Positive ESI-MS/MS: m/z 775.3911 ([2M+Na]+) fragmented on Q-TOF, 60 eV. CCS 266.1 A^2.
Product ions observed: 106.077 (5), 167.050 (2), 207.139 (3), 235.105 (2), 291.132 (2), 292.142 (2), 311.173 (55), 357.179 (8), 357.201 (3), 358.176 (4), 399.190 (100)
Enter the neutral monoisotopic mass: 376.1998
What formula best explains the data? C20H28N2O5
Give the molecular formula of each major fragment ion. 399.190 C20H28N2NaO5+, 357.179 C18H26N2NaO4+, 311.173 C17H24N2NaO2+, 106.077 C8H10+
Structure, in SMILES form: CC(=O)N(CC(=O)O)C1CCCN(C(=O)C(C)Oc2cccc(C)c2)CC1
